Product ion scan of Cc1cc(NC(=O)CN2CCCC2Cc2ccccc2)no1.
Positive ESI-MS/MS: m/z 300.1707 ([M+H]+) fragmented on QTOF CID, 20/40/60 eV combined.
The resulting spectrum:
mz:70.0655, rel:5 / mz:82.0654, rel:3 / mz:91.0546, rel:35 / mz:99.0557, rel:5 / mz:105.0703, rel:4 / mz:111.0556, rel:6 / mz:117.0701, rel:4 / mz:129.0698, rel:3 / mz:131.0859, rel:2 / mz:174.1285, rel:100 / mz:202.1234, rel:2 / mz:300.1715, rel:84
